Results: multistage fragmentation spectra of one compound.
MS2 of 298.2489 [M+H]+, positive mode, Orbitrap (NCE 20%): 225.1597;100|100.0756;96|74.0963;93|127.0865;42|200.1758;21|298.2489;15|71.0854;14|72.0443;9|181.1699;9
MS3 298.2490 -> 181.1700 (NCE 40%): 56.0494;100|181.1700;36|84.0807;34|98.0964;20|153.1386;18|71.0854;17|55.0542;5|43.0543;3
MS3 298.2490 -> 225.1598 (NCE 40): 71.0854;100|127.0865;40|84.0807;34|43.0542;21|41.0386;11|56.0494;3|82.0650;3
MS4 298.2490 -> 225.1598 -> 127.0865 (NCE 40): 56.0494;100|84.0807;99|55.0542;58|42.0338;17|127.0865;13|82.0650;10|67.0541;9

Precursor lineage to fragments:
C16H32N3O2+ -(C5H11NO2)-> C11H21N2+
C16H32N3O2+ -(C4H11N)-> C12H21N2O2+ -(C6H10O)-> C6H11N2O+
formula	C16H31N3O2
smiles	CCC(CC)C(=O)N1CCC(NC(=O)N(CC)CC)CC1
